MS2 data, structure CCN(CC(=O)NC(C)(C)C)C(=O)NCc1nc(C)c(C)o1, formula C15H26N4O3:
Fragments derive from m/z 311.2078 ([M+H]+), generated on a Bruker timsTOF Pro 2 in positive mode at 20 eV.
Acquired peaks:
103.087 88 (C4H11N2O+) / 110.060 78 (C6H8NO+) / 129.066 35 (C5H9N2O2+) / 153.066 283 (C7H9N2O2+) / 159.150 1000 (C8H19N2O+) / 238.119 203 (C11H16N3O3+)
